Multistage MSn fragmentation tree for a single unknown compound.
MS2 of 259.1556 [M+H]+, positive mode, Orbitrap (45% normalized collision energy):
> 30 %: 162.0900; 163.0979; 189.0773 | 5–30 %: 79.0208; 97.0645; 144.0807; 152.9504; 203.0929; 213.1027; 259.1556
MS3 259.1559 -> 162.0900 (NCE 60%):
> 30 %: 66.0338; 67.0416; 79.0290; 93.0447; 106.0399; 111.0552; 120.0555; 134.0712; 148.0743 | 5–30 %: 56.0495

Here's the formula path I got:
C14H19N4O+ -(C6H9O)-> C8H10N4+
Formula: C14H18N4O
Smiles: C(=O)(Nc1cnc2c(c1)c(C)nn2C)C1CC1(C)C
